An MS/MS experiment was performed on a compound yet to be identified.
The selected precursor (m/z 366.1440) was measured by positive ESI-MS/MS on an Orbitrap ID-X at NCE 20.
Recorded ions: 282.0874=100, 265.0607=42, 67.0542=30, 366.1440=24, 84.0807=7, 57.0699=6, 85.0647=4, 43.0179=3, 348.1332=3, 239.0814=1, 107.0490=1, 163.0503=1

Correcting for [M+H]+, the parent compound comes out at 366.1440 - 1.0073 = 365.1367 Da.
41 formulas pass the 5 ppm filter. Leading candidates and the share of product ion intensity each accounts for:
C14H20N7O3P +0.5 ppm, 100%
C10H17F2N9O4 -1.2 ppm, 100%
C13H16FN9O3 +1.9 ppm, 100%
C20H19N3O4 -2.3 ppm, 100%
Fragment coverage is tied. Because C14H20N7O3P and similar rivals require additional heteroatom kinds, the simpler C20H19N3O4 is chosen (-2.3 ppm; RDBE 13).
With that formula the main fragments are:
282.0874 C15H12N3O3+, loss of C5H8O
265.0607 C15H9N2O3+, loss of C5H11NO
85.0647 C5H9O+, loss of C15H11N3O3
84.0807 C5H10N+, loss of C15H10N2O4
67.0542 C5H7+, loss of C15H13N3O4
57.0699 C4H9+, loss of C16H11N3O4; butyl cation
43.0179 C2H3O+, loss of C18H17N3O3
Fragment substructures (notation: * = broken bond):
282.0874 *NC(=O)c1ccc2c(=O)n(-c3ccccc3)c(=O)[nH]c2c1
265.0607 *C(=O)c1ccc2c(=O)n(-c3ccccc3)c(=O)[nH]c2c1
85.0647 *C(CO)C1CC1
84.0807 *CC(N*)C1CC1
Record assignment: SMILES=c12ccc(C(=O)NC(CO)C3CC3)cc1[nH]c(=O)n(-c1ccccc1)c2=O; formula=C20H19N3O4
Heads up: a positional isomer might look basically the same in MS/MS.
